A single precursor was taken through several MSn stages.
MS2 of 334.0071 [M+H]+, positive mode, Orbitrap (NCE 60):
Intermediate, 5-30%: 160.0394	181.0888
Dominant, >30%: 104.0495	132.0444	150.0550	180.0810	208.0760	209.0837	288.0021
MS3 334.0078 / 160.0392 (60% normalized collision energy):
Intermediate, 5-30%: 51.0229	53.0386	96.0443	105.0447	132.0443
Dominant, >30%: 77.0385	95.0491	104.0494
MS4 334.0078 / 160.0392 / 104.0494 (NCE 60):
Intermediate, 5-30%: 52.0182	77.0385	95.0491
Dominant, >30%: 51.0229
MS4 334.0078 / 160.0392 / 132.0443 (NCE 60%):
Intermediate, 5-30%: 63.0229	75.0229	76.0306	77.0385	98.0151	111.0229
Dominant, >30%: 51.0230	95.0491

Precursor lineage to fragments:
C15H13BrNO3+, minus C6H7BrO gives C9H6NO2+, minus C2O2 gives C7H6N+
C15H13BrNO3+, minus C6H7BrO gives C9H6NO2+, minus CO gives C8H6NO+
FORMULA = C15H12BrNO3
CLASS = Benzophenones
SMILES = C(=O)(c1ccc(Br)cc1)c1cccc(CC(=O)O)c1N
NAME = Bromfenac
